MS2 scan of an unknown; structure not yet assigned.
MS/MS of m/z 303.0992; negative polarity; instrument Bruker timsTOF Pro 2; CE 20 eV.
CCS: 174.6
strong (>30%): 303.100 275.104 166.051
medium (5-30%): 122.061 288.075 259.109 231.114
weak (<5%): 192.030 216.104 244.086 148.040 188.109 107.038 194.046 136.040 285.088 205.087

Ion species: [M-H]-
Monoisotopic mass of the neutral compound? 304.1059
Molecular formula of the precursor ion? C15H15N2O5-
Note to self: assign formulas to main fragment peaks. 275.104 C14H15N2O4-, 166.051 C8H8NO3-, 122.061 C7H8NO-
Write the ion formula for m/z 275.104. C14H15N2O4-
What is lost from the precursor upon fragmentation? CO (carbon monoxide) to 275.104
What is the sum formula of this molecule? C15H16N2O5
RDBE: 9
Functional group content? carboxylic acid; amide; methoxy; benzene ring
Connectivity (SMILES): O=C(O)c1ccc(NC(=O)c2ncoc2C(C)C)cc1OC
